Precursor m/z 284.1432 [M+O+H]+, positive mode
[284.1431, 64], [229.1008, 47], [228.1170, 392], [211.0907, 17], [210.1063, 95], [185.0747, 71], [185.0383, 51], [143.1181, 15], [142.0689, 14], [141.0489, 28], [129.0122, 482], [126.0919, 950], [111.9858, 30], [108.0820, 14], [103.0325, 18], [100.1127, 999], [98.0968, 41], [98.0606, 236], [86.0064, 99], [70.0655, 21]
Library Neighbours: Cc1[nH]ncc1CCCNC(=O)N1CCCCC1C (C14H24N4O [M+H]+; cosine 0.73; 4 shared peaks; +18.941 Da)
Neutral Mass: 267.1405
Candidate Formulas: C13H21N3OS (+1.8 ppm), C11H26NO2PS (-4.4 ppm), C9H21N3O6 (-7.6 ppm); 13 CHNOPSFCl formulas within 10 ppm
Formula: C13H21N3OS
Precursor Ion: C13H22N3O2S+
Fragments: 228.1170 C10H18N3OS+, 210.1063 C10H16N3S+, 126.0919 C7H12NO+, 100.1127 C6H14N+, 98.0968 C6H12N+, 98.0606 C5H8NO+
Groups: urea; thiazole
Smiles: C=C(C)CN(CC)C(=O)Nc1sc(CC)nc1C
Instrument: Bruker timsTOF Pro 2
Collision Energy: stepped 20/40/60 eV
Ccs: 164.3
